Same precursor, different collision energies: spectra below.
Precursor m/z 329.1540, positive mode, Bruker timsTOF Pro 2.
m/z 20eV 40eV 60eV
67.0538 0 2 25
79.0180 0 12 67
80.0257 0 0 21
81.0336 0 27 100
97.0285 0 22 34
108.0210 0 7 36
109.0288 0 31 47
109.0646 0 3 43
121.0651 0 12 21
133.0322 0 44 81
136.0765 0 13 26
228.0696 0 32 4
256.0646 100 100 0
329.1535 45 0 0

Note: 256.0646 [C11H14NO4S+] is the top peak at low CE, replaced by 81.0336 [C5H5O+] once the energy is high.
adduct	[M+H]+
fragments	256.0646 C11H14NO4S+; 228.0696 C10H14NO3S+; 136.0765 C8H10NO+; 133.0322 C5H9O2S+; 121.0651 C8H9O+; 109.0646 C7H9O+; 109.0288 C6H5O2+; 108.0210 C6H4O2+
formula	C15H24N2O4S
smiles	CCN(CC)Cc1ccc(C(=O)NCC2CCS(=O)(=O)C2)o1
name	5-[(diethylamino)methyl]-N-[(1,1-dioxo-1lambda6-thiolan-3-yl)methyl]furan-2-carboxamide
